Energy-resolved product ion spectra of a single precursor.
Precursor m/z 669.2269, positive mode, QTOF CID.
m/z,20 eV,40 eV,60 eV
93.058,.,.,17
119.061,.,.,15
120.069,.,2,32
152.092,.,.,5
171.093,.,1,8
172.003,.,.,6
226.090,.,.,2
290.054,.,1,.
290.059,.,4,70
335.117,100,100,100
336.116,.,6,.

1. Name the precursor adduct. [2M+H]+
2. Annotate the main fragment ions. 290.059 C13H12N3O3S+; 120.069 C7H8N2+; 119.061 C7H7N2+; 93.058 C6H7N+
3. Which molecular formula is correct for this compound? C15H18N4O3S
4. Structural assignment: CN(C)C(=O)c1cc(S(=O)(=O)N2CCc3ccncc32)cn1C
